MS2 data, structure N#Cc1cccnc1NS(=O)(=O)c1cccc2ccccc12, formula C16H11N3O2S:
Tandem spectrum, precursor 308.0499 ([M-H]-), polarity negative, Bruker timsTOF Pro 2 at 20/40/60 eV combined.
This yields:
minor (<5%) at m/z 142.066.
moderate (5-30%) at m/z 116.025 [C6H2N3-], 191.061, 217.077.
major (>30%) at m/z 244.088, 308.050 [C16H10N3O2S-].
CCS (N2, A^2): 166.4
